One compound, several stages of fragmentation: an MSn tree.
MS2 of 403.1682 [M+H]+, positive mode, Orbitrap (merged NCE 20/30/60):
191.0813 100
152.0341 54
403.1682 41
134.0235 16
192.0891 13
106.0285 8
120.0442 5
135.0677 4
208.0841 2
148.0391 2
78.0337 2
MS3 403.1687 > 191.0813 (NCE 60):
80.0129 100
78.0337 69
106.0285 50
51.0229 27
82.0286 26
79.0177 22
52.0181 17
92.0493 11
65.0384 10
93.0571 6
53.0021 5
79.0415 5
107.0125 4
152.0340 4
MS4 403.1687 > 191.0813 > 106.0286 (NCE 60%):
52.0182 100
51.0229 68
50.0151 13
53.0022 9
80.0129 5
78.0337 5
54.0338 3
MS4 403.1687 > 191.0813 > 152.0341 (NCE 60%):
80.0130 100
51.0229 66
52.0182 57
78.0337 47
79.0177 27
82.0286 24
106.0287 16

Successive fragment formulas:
C21H27N2O4S+ -(C11H16O2S)-> C10H11N2O2+ -(C4H7NO)-> C6H4NO+
formula: C21H26N2O4S
smiles: Cc1c(C)c(C)c(S(=O)(=O)Nc2ccc3c(c2)C(=O)N(C)CCO3)c(C)c1C
